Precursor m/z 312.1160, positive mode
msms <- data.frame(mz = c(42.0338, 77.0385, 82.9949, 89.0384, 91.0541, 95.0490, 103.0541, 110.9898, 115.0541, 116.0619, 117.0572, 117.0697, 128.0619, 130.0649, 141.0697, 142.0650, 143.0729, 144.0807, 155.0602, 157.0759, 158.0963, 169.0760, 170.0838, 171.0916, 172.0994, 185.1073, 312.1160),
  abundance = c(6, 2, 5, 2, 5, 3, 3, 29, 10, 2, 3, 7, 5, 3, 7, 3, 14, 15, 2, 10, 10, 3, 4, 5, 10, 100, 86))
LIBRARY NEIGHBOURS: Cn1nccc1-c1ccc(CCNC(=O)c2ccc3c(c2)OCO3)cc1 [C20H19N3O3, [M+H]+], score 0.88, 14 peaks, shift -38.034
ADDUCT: [M+H]+
CANDIDATE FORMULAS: C17H17N3OS (-1.6 ppm), C11H16F3N3O4 (-1.8 ppm), C11H19ClF5NO (+3.8 ppm); 19 CHNOPSFCl formulas within 5 ppm
FORMULA: C17H17N3OS
FRAGMENTS: 185.1073 C12H13N2+; 172.0994 C11H12N2+; 157.0759 C10H9N2+; 110.9898 C5H3OS+; 42.0338 C2H4N+
DIAGNOSTIC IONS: 91.0541 = benzyl/tropylium
RDBE: 11
SMILES: Cn1nccc1-c1ccc(CCNC(=O)c2ccsc2)cc1
NAME: N-{2-[4-(1-methyl-1H-pyrazol-5-yl)phenyl]ethyl}thiophene-3-carboxamide
INSTRUMENT: Orbitrap ID-X, MSn scans merged into one pseudo-MS2
COLLISION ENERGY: merged NCE 20/40/45/60
